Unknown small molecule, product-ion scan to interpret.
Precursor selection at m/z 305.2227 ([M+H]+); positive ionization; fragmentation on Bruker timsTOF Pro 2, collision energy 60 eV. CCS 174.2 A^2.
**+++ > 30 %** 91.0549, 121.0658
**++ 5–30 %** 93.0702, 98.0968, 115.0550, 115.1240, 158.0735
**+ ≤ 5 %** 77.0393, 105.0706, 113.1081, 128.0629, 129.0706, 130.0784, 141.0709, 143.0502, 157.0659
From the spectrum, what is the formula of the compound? C18H28N2O2. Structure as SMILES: COc1ccccc1CC(C)CC(=O)N1CC(C)NC(C)C1. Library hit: 1-(3,5-dimethylpiperazin-1-yl)-4-(2-methoxyphenyl)-3-methylbutan-1-one.
